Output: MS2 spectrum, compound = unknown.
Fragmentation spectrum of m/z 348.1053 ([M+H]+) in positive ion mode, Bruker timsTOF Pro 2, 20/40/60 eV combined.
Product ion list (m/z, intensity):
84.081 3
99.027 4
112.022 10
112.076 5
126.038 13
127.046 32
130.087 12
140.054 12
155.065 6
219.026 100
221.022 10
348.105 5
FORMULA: C13H21N3O4S2
SMILES: CCc1cnc(CCNS(=O)(=O)N2CCC(C(=O)O)CC2)s1
